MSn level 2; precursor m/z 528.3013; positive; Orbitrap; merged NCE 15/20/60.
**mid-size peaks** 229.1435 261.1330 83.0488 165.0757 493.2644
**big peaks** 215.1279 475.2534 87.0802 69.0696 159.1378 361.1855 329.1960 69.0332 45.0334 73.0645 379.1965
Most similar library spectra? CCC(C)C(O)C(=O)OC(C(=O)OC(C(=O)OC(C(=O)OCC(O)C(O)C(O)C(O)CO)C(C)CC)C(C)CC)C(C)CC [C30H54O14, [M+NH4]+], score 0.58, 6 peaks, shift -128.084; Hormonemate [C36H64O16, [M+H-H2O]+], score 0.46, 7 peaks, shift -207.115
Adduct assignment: [M+NH4]+
Exact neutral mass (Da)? 510.2676
Which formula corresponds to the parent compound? C23H42O12
Which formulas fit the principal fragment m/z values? 475.2534 C23H39O10+, 215.1279 C11H19O4+, 159.1378 C9H19O2+, 87.0802 C5H11O+, 69.0696 C5H9+
What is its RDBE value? 3
Annotation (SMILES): CCC(C)C(O)C(=O)OC(C(=O)OC(C(=O)OCC(O)C(O)C(O)C(O)CO)C(C)CC)C(C)C
